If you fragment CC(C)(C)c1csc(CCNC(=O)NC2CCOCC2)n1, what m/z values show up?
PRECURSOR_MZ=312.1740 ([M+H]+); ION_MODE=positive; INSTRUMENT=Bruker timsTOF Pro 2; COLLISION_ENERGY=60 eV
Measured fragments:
strong (>30%): 140.054 [C7H10NS+] 141.061 [C7H11NS+] 152.054 [C8H10NS+] 153.061 [C8H11NS+] 155.077 [C8H13NS+] 156.085 [C8H14NS+] 168.085 [C9H14NS+]
medium (5-30%): 99.027 100.023 [C4H6NS+] 112.023 [C5H6NS+] 125.030 [C6H7NS+] 126.038 [C6H8NS+] 138.038 [C7H8NS+] 170.081 211.090 [C10H15N2OS+]
weak (<5%): 81.071 142.050 154.050 195.060 [C9H11N2OS+]
Ion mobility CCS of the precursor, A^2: 177.3
